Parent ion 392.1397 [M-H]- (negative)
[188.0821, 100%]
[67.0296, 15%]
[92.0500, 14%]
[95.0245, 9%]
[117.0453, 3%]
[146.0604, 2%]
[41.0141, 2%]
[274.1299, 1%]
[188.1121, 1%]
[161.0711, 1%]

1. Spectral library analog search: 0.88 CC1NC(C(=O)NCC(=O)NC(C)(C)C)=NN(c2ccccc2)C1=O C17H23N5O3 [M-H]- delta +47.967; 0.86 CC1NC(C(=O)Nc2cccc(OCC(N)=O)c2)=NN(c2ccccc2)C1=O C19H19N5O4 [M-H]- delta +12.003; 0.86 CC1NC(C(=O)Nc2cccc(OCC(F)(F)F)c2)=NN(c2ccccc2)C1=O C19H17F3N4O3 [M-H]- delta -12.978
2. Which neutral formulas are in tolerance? C17H23N5O4S (-0.3 ppm), C15H25F2N5OS2 (+0.3 ppm), C18H29Cl2NO4 (-1.0 ppm), C25H19N3O2 (-1.9 ppm), C13H30F2N3O2PS2 (-3.9 ppm); 63 CHNOPSFCl formulas within 5 ppm
3. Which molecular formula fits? C17H23N5O4S
4. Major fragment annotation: 95.0245 C4H3N2O-, 92.0500 C6H6N-, 67.0296 C3H3N2-
5. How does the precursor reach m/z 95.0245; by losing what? C13H19N3O3S
6. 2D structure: CC1N=C(C(=O)NCCN2CCS(=O)(=O)CC2)NN(c2ccccc2)C1=O
7. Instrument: Orbitrap ID-X
8. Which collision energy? NCE 30%
